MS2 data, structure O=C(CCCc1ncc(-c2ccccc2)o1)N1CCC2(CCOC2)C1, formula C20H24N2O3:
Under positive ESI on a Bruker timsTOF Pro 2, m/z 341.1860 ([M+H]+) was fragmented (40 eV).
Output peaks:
77.039 28
105.034 385
128.108 64
129.071 45
158.098 49
172.077 23
186.092 503
214.087 999
